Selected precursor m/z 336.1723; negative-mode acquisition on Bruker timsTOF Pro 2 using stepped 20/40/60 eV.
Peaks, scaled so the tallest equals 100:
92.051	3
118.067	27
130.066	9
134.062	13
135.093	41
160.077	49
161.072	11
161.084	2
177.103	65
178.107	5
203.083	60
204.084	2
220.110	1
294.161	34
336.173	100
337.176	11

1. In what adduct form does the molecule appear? [M-H]-
2. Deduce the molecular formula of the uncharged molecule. C20H23N3O2
3. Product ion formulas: 203.083 C11H11N2O2-; 177.103 C10H13N2O-; 160.077 C10H10NO-
4. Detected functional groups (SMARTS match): amide, urea, benzene ring
5. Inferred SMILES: CC(=O)Nc1cccc(C(C)NC(=O)NC2CCc3ccccc32)c1
